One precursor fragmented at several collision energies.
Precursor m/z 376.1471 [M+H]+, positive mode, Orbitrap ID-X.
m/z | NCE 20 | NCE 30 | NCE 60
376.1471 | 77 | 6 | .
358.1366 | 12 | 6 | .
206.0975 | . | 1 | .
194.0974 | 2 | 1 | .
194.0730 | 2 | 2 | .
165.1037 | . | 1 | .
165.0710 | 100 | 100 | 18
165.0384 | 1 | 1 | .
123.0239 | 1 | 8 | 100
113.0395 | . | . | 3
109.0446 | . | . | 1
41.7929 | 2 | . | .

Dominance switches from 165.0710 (C10H10FO+) to 123.0239 (C7H4FO+) across the collision energy range.
Predicted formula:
C21H23ClFNO2
Identified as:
haloperidol
Can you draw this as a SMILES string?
O=C(CCCN1CCC(O)(c2ccc(Cl)cc2)CC1)c1ccc(F)cc1
